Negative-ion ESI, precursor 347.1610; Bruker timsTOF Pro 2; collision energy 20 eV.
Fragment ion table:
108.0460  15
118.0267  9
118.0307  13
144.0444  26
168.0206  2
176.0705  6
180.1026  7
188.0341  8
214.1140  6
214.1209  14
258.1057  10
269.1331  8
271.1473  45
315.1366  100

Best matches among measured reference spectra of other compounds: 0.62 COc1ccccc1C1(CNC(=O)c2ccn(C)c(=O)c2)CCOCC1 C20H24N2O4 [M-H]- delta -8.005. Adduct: [M-H]-. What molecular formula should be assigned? C18H24N2O5. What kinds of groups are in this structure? ester, amide, lactam, methoxy, benzene ring. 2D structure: COC(=O)C(CC(C)C)N(C)C(=O)CC1Oc2ccccc2NC1=O.
